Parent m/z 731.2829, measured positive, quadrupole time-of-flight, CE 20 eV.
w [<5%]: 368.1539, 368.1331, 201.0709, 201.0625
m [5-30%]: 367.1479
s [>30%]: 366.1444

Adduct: [2M+H]+
Neutral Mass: 365.1376
Formula: C20H19N3O4
